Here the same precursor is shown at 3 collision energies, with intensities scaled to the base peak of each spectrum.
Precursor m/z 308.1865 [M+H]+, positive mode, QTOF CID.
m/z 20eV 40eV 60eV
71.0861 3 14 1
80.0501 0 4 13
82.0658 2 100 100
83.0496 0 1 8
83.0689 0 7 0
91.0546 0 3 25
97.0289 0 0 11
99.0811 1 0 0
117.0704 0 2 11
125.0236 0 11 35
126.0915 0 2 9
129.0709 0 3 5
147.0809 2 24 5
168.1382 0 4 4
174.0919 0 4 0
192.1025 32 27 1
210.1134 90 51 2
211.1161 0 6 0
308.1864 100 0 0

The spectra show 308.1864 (C17H26NO4+) as the strongest signal at low energy, with 82.0658 (C5H8N+) taking its place at high energy.
Question: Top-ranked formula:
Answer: C17H25NO4
Question: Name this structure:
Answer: 2-{[1-(2,3-dimethylbutanoyl)piperidin-4-yl]methyl}furan-3-carboxylic acid
Question: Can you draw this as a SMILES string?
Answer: CC(C)C(C)C(=O)N1CCC(Cc2occc2C(=O)O)CC1
